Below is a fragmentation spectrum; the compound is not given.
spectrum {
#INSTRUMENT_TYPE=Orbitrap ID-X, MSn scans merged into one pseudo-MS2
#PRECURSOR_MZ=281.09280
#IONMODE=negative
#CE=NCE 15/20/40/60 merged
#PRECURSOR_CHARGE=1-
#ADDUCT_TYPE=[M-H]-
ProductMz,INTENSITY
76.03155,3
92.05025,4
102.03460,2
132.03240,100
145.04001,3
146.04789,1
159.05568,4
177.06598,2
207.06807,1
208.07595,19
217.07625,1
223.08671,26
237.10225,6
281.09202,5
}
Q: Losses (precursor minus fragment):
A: CO2 (carbon dioxide) to 237.10225
Q: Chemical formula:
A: C16H14N2O3
Q: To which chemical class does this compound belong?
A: Organoheterocyclic compounds > Benzopyrazoles > Indazoles
Q: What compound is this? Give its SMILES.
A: c1ccc2c(OCC(=O)O)nn(Cc3ccccc3)c2c1
Q: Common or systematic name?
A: bendazac
